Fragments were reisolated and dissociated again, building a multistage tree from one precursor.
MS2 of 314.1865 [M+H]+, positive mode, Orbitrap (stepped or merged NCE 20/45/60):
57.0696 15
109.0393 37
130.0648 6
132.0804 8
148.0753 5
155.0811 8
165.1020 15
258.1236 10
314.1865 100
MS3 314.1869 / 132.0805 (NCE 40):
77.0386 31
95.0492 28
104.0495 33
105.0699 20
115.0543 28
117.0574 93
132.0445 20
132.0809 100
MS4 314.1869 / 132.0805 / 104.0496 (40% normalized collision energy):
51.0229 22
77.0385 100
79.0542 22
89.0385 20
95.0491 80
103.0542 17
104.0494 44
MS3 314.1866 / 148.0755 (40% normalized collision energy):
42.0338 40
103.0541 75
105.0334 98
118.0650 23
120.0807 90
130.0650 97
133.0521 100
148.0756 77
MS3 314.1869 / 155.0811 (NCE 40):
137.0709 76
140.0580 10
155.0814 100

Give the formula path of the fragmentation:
C18H24N3O2+, minus C9H14N2O2 gives C9H10N+, minus C2H4 gives C7H6N+
C18H24N3O2+, minus C9H14N2O gives C9H10NO+
Q: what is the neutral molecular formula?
C18H23N3O2
Please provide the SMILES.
CC(C)(C)c1cc(C(=O)N2CC(CO)c3ccccc32)n(C)n1
